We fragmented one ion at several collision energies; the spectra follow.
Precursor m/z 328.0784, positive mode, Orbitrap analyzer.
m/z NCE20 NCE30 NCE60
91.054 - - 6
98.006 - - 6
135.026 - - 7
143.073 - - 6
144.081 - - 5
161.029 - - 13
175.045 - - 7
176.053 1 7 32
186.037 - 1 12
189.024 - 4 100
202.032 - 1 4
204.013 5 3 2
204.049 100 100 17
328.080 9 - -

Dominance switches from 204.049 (C11H10NOS+) to 189.024 (C10H7NOS+) across the collision energy range.
ADDUCT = [M+H]+
FRAGMENTS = 204.049 C11H10NOS+; 189.024 C10H7NOS+; 186.037 C11H8NS+; 176.053 C10H10NS+; 161.029 C9H7NS+
FORMULA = C13H17N3O3S2
SMILES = Cc1ccc(C)n1-c1sccc1C(=O)NCCS(N)(=O)=O
